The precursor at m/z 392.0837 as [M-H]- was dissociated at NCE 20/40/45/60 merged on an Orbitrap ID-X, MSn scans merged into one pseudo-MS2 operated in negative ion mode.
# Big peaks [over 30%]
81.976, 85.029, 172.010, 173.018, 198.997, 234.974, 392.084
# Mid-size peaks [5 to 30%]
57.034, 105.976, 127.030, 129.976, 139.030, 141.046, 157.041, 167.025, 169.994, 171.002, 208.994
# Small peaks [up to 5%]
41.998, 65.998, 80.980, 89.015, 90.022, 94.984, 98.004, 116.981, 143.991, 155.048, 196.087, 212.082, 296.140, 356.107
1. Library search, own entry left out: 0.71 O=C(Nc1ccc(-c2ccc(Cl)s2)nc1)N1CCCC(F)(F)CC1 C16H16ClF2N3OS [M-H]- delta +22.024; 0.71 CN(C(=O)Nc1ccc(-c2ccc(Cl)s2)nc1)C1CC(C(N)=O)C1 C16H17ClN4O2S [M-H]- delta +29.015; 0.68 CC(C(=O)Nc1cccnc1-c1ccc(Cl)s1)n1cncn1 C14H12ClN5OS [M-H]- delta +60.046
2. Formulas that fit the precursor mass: C10H15F4N5O7 (+0.5 ppm), C18H20ClN3O3S (-1.1 ppm), C10H20N9O2PS2 (-2.3 ppm), C18H18Cl2FN5 (-3.4 ppm), C12H24FNO8S2 (-4.5 ppm); 80 CHNOPSFCl formulas within 5 ppm
3. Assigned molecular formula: C18H20ClN3O3S
4. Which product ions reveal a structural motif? 41.998 = cyanate
5. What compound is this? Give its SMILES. CC1CN(C(=O)Nc2cccnc2-c2ccc(Cl)s2)CC2(CCOC2)O1
